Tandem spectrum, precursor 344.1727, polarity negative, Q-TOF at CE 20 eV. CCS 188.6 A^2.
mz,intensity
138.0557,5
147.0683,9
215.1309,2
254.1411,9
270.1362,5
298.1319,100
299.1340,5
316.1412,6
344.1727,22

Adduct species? [M-H]-
Top-ranked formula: C17H23N5O3
Which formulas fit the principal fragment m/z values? 316.1412 C15H18N5O3-; 298.1319 C15H16N5O2-; 270.1362 C14H16N5O-; 254.1411 C14H16N5-; 147.0683 C7H7N4-; 138.0557 C7H8NO2-
What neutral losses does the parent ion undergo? C2H4 (ethylene) to 316.1412, C2H6O (ethanol) to 298.1319
Propose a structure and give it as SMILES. CCOC(=O)CNC(=O)C1CCN(c2ccnc3c2cnn3C)CC1
